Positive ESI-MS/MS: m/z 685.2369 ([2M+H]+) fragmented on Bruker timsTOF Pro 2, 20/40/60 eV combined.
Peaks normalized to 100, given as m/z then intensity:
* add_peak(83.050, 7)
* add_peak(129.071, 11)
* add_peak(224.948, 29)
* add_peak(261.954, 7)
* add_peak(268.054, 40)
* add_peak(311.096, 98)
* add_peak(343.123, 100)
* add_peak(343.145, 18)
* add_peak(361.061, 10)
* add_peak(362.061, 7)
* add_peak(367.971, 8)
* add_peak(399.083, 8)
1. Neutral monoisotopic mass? 342.1150
2. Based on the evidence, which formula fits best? C17H18N4O2S
3. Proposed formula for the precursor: C34H37N8O4S2+
4. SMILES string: COCc1c(C(=O)N2CCn3c(C)nnc3C2)sc2ccccc12
